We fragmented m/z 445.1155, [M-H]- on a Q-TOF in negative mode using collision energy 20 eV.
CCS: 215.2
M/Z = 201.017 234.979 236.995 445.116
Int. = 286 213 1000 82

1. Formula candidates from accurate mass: C23H24ClFN2O2S (-0.7 ppm), C16H29ClFN2O5PS (+4.6 ppm), C26H20ClFN2O2 (+6.8 ppm); 310 CHNOPSFCl formulas within 10 ppm
2. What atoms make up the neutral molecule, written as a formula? C23H24ClFN2O2S
3. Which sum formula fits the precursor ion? C23H23ClFN2O2S-
4. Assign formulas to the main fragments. 236.995 C12H7ClFS-, 234.979 C12H5ClFS-, 201.017 C12H6FS-
5. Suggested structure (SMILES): O=C(NC1CCC(N2CCCC2=O)CC1)c1c(F)cccc1Sc1ccc(Cl)cc1
6. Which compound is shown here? 2-[(4-chlorophenyl)sulfanyl]-6-fluoro-N-[4-(2-oxopyrrolidin-1-yl)cyclohexyl]benzamide
